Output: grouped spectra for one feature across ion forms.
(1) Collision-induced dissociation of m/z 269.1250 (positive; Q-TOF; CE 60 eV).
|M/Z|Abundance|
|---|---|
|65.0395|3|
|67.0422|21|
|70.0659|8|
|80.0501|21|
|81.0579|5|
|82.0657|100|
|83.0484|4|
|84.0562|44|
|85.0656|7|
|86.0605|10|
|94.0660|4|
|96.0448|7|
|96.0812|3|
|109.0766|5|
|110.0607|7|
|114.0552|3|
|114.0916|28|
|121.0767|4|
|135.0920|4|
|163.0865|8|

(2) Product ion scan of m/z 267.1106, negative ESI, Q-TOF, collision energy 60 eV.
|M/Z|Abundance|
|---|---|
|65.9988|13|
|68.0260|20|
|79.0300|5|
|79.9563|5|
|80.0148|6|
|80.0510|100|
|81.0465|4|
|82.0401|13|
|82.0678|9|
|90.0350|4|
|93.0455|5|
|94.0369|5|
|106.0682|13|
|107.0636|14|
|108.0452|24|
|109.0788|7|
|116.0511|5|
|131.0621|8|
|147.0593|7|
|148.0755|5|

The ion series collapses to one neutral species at 268.1177 from 269.1250 as [M+H]+; 268.1179 from 267.1106 as [M-H]-.
{"formula": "C11H16N4O4", "fragments": "from the [M-H]- precursor, 108.0452 C6H6NO-, 82.0678 C5H8N-, 80.0510 C5H6N-, 68.0260 C2H2N3-", "smiles": "COCC1(C(=O)O)CCCN1C(=O)c1cnnn1C", "name": "2-(methoxymethyl)-1-(1-methyl-1H-1,2,3-triazole-5-carbonyl)pyrrolidine-2-carboxylic acid"}
